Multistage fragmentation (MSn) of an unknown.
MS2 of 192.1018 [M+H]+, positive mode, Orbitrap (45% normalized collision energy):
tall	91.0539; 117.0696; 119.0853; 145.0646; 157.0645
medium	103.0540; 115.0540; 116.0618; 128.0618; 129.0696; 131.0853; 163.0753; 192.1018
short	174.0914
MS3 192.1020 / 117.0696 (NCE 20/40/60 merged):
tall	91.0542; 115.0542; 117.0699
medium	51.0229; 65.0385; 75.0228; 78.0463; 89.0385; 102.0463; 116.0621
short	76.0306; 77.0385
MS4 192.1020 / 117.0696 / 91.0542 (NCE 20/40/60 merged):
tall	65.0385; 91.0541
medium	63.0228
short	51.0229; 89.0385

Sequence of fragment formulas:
C11H14NO2+, minus C2H5NO2 gives C9H9+, minus C2H2 gives C7H7+
1. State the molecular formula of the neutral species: C11H13NO2
2. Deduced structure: O=C(O)c1ccc2c(c1)CCNCC2
